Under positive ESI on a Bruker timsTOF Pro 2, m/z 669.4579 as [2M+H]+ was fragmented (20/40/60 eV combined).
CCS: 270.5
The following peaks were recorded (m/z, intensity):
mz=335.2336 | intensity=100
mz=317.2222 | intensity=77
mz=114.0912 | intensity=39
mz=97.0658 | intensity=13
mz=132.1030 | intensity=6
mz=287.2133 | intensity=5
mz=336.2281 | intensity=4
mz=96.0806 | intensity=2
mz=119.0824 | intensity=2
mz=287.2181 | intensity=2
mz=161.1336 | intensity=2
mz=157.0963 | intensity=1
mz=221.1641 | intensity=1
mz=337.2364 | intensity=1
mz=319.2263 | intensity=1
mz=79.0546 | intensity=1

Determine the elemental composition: C19H30N2O3. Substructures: alcohol; urea; benzene ring. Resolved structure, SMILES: CCc1ccc(C(C)(C)CNC(=O)NCC2(O)CCOCC2)cc1.
